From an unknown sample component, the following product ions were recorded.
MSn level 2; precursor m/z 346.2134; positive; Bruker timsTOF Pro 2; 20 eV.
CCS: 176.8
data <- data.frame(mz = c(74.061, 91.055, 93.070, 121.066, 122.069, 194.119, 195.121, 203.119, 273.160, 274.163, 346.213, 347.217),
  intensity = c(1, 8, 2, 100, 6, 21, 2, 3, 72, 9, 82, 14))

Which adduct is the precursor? [M+H]+. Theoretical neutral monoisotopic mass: 345.2052. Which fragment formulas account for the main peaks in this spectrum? 194.119 C11H16NO2+, 121.066 C8H9O+, 91.055 C7H7+. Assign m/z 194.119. C11H16NO2+. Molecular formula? C19H27N3O3. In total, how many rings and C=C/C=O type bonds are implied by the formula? 8. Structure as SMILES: COc1ccccc1CN(CCO)CC1CCOC1c1ccnn1C.
